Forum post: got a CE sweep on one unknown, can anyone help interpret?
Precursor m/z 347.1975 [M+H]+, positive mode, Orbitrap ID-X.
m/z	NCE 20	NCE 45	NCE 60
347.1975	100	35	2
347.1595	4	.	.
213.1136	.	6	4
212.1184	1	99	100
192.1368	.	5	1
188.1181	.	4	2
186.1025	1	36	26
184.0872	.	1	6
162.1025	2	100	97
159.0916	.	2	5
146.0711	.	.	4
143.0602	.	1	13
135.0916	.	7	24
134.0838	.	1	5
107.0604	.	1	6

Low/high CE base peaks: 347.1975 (C20H23N6+) / 212.1184 (C13H14N3+).
Q: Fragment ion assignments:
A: 212.1184 C13H14N3+; 186.1025 C11H12N3+; 162.1025 C9H12N3+; 143.0602 C9H7N2+
Q: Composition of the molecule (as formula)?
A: C20H22N6
Q: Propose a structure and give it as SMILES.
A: Cc1nc2ccccc2nc1N1CCN(c2ncnc3c2CCC3)CC1
